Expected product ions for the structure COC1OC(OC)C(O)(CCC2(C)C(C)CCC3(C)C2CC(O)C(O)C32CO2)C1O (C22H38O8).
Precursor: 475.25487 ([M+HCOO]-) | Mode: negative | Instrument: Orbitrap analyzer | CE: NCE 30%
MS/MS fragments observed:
Abundant (over 30%): m/z 44.99773 / 429.24722
Less abundant (5 to 30%): m/z 381.22595 / 411.23679
Low abundance (up to 5%): m/z 149.06026 / 393.22589
